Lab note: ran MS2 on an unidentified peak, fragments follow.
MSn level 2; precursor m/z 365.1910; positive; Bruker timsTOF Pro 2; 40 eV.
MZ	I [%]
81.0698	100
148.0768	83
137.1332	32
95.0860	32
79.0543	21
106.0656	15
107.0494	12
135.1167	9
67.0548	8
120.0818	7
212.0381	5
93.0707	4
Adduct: [M+H]+
Formula: C19H28N2O3S
Smiles: CC(=O)Nc1cc(S(=O)(=O)NC2C3(C)CCC(C3)C2(C)C)ccc1C
